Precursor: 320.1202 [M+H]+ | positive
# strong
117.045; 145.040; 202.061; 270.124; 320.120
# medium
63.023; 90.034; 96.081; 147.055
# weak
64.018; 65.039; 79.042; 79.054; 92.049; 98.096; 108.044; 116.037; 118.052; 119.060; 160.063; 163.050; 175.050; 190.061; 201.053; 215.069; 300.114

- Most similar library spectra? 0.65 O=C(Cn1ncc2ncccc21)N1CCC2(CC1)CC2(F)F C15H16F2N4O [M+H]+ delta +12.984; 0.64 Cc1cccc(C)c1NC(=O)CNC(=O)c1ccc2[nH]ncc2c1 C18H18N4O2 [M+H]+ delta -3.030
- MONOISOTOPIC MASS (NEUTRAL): 319.1132
- Candidate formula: C16H15F2N3O2
- The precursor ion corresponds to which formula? C16H16F2N3O2+
- Exercise: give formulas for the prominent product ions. 270.124 C15H16N3O2+; 202.061 C10H8N3O2+; 145.040 C8H5N2O+; 117.045 C7H5N2+; 63.023 C5H3+
- Groups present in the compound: amide; pyridine; piperidine
- Annotated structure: O=C(c1cc2ccncc2c(=O)[nH]1)N1CCC2(CC1)CC2(F)F
- Instrument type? Orbitrap ID-X, MSn scans merged into one pseudo-MS2
- Collision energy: NCE 20/40/45/60 merged
